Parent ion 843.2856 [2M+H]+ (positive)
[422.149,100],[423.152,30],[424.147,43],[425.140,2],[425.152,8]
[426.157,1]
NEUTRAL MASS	421.1404
FORMULA	C20H24ClN3O5
INSTRUMENT	Bruker timsTOF Pro 2
COLLISION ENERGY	20 eV
CCS	269.7
